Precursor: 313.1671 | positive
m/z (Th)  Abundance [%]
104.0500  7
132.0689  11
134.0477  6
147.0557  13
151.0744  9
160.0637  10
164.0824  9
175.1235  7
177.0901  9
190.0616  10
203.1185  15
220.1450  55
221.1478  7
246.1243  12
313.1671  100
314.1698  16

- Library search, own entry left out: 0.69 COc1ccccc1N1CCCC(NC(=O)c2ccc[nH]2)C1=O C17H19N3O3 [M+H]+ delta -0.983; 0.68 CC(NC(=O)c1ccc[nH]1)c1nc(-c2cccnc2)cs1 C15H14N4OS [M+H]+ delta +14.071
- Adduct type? [M+H]+
- Exact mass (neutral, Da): 312.1586
- Molecular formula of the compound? C17H20N4O2
- Peak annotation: 246.1243 C13H16N3O2+; 220.1450 C12H18N3O+; 203.1185 C12H15N2O+; 190.0616 C9H8N3O2+; 164.0824 C8H10N3O+; 160.0637 C9H8N2O+; 147.0557 C8H7N2O+; 132.0689 C8H8N2+
- Molecular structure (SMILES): NC(=O)c1ccc(NC(=O)c2ccc[nH]2)cc1N1CCCCC1
- Instrument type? Bruker timsTOF Pro 2
- Which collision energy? 20/40/60 eV combined
- Collision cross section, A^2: 183.5
